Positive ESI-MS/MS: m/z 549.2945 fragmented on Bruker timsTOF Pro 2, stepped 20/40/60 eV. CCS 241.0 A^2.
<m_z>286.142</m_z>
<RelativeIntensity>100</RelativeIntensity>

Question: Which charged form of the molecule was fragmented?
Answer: [2M+Na]+
Question: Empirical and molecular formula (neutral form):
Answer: C15H21NO3
Question: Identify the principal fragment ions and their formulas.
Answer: 286.142 C15H21NNaO3+
